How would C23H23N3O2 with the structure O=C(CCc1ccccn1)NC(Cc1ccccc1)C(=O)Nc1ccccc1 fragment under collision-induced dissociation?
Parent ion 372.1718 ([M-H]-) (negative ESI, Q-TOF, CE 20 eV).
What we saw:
222.0925:100[C15H12NO-] 372.1720:83[C23H22N3O2-] 239.1190:37[C15H15N2O-] 279.1150:12[C17H15N2O2-] 149.0722:9[C8H9N2O-]
CCS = 191.4
